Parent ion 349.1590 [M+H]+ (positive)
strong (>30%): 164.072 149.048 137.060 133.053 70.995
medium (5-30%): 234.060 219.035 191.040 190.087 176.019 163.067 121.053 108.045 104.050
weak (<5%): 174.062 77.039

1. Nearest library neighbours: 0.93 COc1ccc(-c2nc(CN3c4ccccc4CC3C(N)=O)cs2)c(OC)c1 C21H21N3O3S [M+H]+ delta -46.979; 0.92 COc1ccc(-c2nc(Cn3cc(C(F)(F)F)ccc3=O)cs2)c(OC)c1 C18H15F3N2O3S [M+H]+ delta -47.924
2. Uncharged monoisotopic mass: 348.1508
3. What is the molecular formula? C18H24N2O3S
4. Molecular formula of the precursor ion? C18H25N2O3S+
5. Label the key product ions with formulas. 234.060 C12H12NO2S+, 219.035 C11H9NO2S+, 191.040 C10H9NOS+, 176.019 C9H6NOS+, 137.060 C8H9O2+, 77.039 C6H5+
6. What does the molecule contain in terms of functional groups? methoxy; tertiary amine; benzene ring; morpholine; thiazole
7. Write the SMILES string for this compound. COc1ccc(-c2nc(CN3CC(C)OCC3C)cs2)c(OC)c1
8. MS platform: Bruker timsTOF Pro 2
9. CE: 60 eV
10. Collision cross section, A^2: 185.0
